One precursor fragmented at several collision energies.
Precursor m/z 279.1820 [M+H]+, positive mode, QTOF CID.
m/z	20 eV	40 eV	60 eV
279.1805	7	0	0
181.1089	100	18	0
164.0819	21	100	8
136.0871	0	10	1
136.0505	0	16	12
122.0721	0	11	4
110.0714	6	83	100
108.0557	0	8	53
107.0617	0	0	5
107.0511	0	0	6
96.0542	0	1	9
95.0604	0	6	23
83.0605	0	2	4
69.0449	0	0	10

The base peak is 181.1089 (C8H13N4O+) when the collision energy is low and 110.0714 (C5H8N3+) when it is high.
Formula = C14H22N4O2
Smiles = Cn1cc(N2CCC(NC(=O)CC(C)(C)C)C2=O)cn1
